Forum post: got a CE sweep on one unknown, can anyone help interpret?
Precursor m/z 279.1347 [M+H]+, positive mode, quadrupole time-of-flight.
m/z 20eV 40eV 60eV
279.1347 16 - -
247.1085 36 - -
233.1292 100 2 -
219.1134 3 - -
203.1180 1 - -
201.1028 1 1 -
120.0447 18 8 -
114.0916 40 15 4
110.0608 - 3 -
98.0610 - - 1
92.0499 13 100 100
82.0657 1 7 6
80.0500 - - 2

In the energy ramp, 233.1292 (C13H17N2O2+) starts as the base peak and 92.0499 (C6H6N+) ends as it.
1. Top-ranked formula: C14H18N2O4
2. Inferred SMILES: C1(COC)(C(=O)O)CCCN1C(=O)c1ncccc1C
